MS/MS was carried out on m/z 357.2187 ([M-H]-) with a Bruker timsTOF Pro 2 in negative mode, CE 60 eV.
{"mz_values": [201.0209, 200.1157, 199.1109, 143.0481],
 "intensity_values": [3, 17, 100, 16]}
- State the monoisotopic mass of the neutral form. 358.2256
- Formula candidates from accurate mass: C12H32FN6O3P (+0.6 ppm), C21H30N2O3 (+0.9 ppm), C14H30N8OS (-1.0 ppm), C14H27FN8O2 (+5.2 ppm), C21H30F4 (-6.7 ppm); 29 CHNOPSFCl formulas within 10 ppm
- MolecularFormula: C21H30N2O3
- Degrees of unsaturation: 8
- What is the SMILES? Cc1ccccc1C1(C(=O)N2CCCC(O)(CC(N)=O)C2)CCCCC1
